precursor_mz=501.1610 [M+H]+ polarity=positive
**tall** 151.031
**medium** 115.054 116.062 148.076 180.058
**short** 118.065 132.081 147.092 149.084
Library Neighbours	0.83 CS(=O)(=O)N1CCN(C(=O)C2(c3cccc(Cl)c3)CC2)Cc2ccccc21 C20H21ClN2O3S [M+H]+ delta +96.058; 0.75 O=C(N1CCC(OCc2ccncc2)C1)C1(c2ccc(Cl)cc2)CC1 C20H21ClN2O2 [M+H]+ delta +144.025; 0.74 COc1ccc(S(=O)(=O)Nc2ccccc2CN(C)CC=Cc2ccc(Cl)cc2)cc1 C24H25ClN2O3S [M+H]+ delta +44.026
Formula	C26H29ClN2O4S
Class	Sulfanilides
Smiles	COc1ccc(S(=O)(=O)N(CCO)c2ccccc2CN(C)CC=Cc2ccc(Cl)cc2)cc1
Name	kn-93
Instrument	Orbitrap ID-X
Collision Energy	45% (normalized)
